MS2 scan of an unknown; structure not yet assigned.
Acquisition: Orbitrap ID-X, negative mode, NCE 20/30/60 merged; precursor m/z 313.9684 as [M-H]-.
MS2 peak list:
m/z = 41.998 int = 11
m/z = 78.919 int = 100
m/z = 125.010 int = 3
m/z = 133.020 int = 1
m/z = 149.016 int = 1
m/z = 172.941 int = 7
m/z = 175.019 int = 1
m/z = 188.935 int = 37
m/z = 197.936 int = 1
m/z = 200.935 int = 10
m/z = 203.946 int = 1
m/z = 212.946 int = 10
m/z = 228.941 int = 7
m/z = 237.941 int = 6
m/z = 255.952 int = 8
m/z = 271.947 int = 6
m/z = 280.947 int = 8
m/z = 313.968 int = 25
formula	C9H7BrFN5O2
smiles	Nc1nonc1C(=Nc1ccc(F)c(Br)c1)NO
name	IDO-IN-1
